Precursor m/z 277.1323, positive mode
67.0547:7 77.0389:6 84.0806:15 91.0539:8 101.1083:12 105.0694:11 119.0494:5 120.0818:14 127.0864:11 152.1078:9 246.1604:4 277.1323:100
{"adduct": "[M+Na]+", "formula": "C13H19FN2O2", "smiles": "CC(C)N(CCOc1ccc(F)cc1)CC(N)=O", "instrument": "Bruker timsTOF Pro 2", "collision_energy": "stepped 20/40/60 eV", "ccs": "164.4"}
